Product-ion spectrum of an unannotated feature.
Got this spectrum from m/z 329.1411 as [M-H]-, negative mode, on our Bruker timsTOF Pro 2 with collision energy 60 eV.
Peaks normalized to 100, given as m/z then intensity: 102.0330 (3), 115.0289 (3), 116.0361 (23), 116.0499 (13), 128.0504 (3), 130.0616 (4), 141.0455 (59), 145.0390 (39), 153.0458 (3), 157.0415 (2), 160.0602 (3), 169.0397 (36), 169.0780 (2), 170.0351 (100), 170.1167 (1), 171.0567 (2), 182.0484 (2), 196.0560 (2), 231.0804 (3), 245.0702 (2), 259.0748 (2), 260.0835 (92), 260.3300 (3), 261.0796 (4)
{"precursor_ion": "C20H17N4O-", "formula": "C20H18N4O", "rdbe": "14", "groups": "aniline nitrogen, nitrile, benzene ring, pyrimidine", "smiles": "C(c1nc2ccccc2c(=O)n1CC#N)N1CCCc2ccccc21", "name": "2-{4-oxo-2-[(1,2,3,4-tetrahydroquinolin-1-yl)methyl]-3,4-dihydroquinazolin-3-yl}acetonitrile"}
